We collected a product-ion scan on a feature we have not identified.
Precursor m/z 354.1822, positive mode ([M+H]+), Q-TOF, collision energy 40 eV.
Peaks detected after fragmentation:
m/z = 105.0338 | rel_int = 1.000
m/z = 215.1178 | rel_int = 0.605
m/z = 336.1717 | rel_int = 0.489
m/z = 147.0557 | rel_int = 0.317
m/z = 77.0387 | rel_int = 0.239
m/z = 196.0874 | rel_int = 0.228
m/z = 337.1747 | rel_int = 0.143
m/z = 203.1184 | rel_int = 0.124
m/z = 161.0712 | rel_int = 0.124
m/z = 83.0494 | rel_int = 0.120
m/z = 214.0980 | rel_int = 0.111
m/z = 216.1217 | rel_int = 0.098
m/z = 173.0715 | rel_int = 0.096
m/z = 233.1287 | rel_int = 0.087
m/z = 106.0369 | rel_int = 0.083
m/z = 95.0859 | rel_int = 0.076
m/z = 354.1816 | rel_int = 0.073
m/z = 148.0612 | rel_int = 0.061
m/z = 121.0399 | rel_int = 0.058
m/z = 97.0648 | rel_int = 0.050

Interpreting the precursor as [M+H]+ gives M = 354.1822 - 1.0073, i.e. 353.1749 Da.
Formula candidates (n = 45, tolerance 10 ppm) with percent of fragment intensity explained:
C20H23N3O3 +2.8 ppm, 93%
C14H24N7O2P +5.7 ppm, 91%
C13H20FN9O2 +7.1 ppm, 91%
Selected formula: C20H23N3O3 (error +2.8 ppm, RDBE 11).
Observed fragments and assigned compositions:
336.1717 C20H22N3O2+, loss of water (H2O)
215.1178 C13H15N2O+, loss of C7H9NO2
203.1184 C12H15N2O+, loss of C8H9NO2
196.0874 C12H10N3+, loss of C8H14O3
161.0712 C9H9N2O+, loss of C11H15NO2
147.0557 C8H7N2O+, loss of C12H17NO2
105.0338 C7H5O+, loss of C13H19N3O2; benzoyl
83.0494 C5H7O+, loss of C15H17N3O2
77.0387 C6H5+, loss of C14H19N3O3; phenyl
Observed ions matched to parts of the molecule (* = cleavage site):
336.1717 *CCC(CC*)C(C)C(=O)Nc1ccc(NC(=O)c2ccccc2)nc1
147.0557 *c1ccc(NC(=O)C(*)C)cn1
105.0338 *C(=O)c1ccccc1
83.0494 *C1CCOCC1
Note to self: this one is CC(C(=O)Nc1ccc(NC(=O)c2ccccc2)nc1)C1CCOCC1, C20H23N3O3.
